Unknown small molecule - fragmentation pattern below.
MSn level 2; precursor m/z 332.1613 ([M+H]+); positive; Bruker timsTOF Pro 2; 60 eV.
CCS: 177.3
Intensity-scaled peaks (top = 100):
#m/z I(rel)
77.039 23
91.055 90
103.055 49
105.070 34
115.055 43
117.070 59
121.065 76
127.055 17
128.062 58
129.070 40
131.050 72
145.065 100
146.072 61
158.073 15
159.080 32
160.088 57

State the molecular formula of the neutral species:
C17H21N3O4
Assigned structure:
COc1cccc(C2CC(C)CN2C(=O)Cn2nc(C)oc2=O)c1
Title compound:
3-{2-[2-(3-methoxyphenyl)-4-methylpyrrolidin-1-yl]-2-oxoethyl}-5-methyl-2,3-dihydro-1,3,4-oxadiazol-2-one
